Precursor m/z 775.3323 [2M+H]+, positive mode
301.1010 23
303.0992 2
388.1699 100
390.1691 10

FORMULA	C20H25N3O3S
RDBE	10
INSTRUMENT	Bruker timsTOF Pro 2
COLLISION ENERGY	20/40/60 eV combined
CCS	289.9
